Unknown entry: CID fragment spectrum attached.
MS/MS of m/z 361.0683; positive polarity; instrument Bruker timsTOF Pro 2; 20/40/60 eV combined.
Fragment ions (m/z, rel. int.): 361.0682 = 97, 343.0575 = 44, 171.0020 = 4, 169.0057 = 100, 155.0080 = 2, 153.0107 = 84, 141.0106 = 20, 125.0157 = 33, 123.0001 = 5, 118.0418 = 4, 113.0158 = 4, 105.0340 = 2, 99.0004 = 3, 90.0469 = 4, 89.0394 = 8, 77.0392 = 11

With [M+H]+ as the ion type, we get M = 361.0683 - 1.0073 = 360.0610.
formula_candidates=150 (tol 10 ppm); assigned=C14H12ClF3N4O2; error=+2.6 ppm; rdbe=9
The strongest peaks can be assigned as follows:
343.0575 C14H11ClF3N4O+, loss of water (H2O)
169.0057 C8H6ClO2+, loss of C6H7F3N4
153.0107 C8H6ClO+, loss of C6H7F3N4O
141.0106 C7H6ClO+, loss of C7H7F3N4O
Matched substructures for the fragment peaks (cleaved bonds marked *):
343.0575 *C(=O)c1ccc(Cl)c(CN2CCn3c(nnc3C(F)(F)F)C2)c1
169.0057 *Cc1cc(C(=O)O)ccc1Cl
153.0107 *Cc1cc(C(*)=O)ccc1Cl
141.0106 *C(=O)c1ccc(Cl)c(*)c1
Hit: 4-chloro-3-{[3-(trifluoromethyl)-5H,6H,7H,8H-[1,2,4]triazolo[4,3-a]pyrazin-7-yl]methyl}benzoic acid, C14H12ClF3N4O2, O=C(O)c1ccc(Cl)c(CN2CCn3c(nnc3C(F)(F)F)C2)c1
